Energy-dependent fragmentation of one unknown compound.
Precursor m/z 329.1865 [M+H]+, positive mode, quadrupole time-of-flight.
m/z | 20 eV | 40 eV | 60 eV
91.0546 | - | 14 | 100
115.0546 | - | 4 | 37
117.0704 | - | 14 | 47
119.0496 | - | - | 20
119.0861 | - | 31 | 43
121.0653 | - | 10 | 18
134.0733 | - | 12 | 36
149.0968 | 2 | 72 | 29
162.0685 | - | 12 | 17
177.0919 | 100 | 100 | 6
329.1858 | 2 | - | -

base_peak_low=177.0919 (C11H13O2+); base_peak_high=91.0546 (C7H7+)
{"fragments": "177.0919 C11H13O2+, 162.0685 C10H10O2+, 149.0968 C10H13O+, 134.0733 C9H10O+, 121.0653 C8H9O+, 119.0861 C9H11+, 119.0496 C8H7O+, 117.0704 C9H9+", "formula": "C19H24N2O3", "smiles": "COc1cc(CNCc2noc3c2CCCC3)c2c(c1)CC(C)O2"}
